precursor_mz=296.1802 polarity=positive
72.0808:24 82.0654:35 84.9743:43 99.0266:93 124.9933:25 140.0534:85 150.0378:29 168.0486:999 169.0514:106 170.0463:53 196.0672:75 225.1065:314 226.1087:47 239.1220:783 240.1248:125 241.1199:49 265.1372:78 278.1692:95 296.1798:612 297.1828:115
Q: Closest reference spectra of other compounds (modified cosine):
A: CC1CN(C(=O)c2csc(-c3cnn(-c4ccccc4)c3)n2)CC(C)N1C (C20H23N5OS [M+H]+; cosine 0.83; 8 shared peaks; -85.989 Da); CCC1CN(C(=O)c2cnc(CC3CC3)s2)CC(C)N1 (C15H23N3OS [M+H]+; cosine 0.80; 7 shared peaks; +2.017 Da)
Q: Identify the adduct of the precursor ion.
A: [M+H]+
Q: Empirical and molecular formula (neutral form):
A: C15H25N3OS
Q: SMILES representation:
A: CC(C)Cc1nc(C(=O)N2CC(C)N(C)C(C)C2)cs1
Q: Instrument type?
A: Bruker timsTOF Pro 2
Q: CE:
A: 20/40/60 eV combined
Q: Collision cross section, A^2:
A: 173.0
